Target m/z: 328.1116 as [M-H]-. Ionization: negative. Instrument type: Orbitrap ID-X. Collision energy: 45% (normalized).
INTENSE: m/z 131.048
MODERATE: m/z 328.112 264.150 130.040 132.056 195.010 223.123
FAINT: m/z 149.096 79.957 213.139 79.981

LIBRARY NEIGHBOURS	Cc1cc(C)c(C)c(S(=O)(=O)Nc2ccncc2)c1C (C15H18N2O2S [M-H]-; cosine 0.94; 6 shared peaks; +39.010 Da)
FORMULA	C17H19N3O2S
GROUPS	sulfonamide; benzene ring; pyridine; pyrazole
SMILES	Cc1cc(C)c(C)c(S(=O)(=O)Nc2ccn3nccc3c2)c1C
